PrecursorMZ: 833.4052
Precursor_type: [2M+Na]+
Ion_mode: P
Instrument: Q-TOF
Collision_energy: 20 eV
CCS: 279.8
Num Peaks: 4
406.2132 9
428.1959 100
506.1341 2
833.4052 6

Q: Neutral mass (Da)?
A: 405.2064
Q: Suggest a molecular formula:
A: C21H28FN3O4
